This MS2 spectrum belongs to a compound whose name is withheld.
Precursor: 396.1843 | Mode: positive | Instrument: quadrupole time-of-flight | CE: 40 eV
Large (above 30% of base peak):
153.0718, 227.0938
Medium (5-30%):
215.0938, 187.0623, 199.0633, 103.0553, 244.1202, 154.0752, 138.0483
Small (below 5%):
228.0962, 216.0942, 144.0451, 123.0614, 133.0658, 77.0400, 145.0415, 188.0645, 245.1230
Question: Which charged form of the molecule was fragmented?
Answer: [M+H]+
Question: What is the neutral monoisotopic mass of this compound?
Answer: 395.1758
Question: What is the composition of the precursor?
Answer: C21H23FN5O2+
Question: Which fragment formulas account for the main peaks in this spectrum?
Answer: 153.0718 C9H10FO+
Question: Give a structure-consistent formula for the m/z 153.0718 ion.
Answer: C9H10FO+
Question: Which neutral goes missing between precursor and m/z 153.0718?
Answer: C12H13N5O
Question: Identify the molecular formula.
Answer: C21H22FN5O2
Question: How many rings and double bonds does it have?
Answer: 13
Question: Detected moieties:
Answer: methoxy, secondary amine, benzene ring, pyrimidine, aryl fluoride
Question: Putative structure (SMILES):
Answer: CCn1c(=O)c2ccccc2n2c(CNC(C)c3c(F)cccc3OC)nnc12
